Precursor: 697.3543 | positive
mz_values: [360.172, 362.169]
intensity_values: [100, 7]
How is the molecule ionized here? [2M+Na]+. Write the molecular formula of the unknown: C17H27N3O2S. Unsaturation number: 6. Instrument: Bruker timsTOF Pro 2. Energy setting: 40 eV. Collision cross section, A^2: 262.1.
